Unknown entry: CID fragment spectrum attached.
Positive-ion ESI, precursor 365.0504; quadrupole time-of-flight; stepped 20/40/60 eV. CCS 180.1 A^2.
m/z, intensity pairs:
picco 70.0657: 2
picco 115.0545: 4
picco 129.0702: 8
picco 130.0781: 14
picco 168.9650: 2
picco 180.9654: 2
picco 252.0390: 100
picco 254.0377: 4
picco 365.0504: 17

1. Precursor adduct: [M+H]+
2. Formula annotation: C16H17BrN2O3
3. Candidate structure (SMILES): c1(Br)ccccc1C1CCN(Cc2nc(C(=O)O)co2)CC1
